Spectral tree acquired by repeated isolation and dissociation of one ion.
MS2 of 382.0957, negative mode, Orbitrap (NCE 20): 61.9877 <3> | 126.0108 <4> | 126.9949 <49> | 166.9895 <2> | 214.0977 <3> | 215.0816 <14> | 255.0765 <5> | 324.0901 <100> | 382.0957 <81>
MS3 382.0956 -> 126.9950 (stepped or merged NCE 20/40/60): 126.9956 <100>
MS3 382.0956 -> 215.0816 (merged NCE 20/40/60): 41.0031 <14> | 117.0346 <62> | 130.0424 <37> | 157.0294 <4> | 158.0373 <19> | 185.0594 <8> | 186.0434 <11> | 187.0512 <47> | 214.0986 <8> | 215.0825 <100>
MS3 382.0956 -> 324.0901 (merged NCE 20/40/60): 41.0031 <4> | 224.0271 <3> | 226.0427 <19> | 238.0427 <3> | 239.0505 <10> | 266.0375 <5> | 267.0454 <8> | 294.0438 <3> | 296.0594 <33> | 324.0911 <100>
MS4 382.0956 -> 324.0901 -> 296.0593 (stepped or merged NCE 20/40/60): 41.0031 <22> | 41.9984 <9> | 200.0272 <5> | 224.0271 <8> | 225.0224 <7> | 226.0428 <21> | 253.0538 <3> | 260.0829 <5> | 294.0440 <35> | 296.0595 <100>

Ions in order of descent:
C20H17ClN3O3- -(C14H13N3O2)-> C6H4ClO-
C20H17ClN3O3- -(C2H2O2)-> C18H15ClN3O- -(C2H4)-> C16H11ClN3O-
{"adduct": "[M-H]-", "formula": "C20H18ClN3O3", "smiles": "CCOc1ccc(-c2cccc(NC(=O)COc3ccc(Cl)cc3)c2)nn1"}
